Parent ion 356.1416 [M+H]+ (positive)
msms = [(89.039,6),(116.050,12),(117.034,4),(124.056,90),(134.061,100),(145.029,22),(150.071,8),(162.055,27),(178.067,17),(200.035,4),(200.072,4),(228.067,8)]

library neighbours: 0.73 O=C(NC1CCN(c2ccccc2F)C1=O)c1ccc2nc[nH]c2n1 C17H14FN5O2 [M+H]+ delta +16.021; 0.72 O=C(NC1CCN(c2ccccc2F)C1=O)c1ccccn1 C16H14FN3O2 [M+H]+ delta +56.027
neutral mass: 355.1332
formula: C19H18FN3O3
precursor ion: C19H19FN3O3+
fragments: 228.067 C13H10NO3+; 178.067 C10H9FNO+; 162.055 C9H8NO2+; 150.071 C9H9FN+; 145.029 C9H5O2+; 134.061 C8H8NO+; 124.056 C7H7FN+; 117.034 C8H5O+
smiles: NC(=O)c1ccccc1CC(=O)NC1CCN(c2ccccc2F)C1=O
instrument: Bruker timsTOF Pro 2
collision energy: 40 eV
ccs: 181.9
